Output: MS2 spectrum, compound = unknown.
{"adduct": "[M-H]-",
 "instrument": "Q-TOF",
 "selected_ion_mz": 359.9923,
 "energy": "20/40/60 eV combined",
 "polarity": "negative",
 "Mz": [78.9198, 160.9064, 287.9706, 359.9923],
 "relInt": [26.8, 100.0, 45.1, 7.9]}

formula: C13H16BrNO4S
smiles: O=C(O)CCN(CC1CCCO1)C(=O)c1cc(Br)cs1
name: 3-[1-(4-bromothiophen-2-yl)-N-[(oxolan-2-yl)methyl]formamido]propanoic acid
